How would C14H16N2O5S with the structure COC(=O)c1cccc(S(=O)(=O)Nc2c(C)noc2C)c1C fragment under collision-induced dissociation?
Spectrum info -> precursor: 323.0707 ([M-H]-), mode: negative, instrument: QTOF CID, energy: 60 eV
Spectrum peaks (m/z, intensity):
(89.0397 45%) <C7H5->
(90.0489 30%) <C7H6->
(106.0425 24%) <C7H6O->
(117.0344 84%) <C8H5O->
(117.0382 65%)
(119.0555 25%)
(134.0371 100%) <C8H6O2->
(149.0621 21%) <C9H9O2->
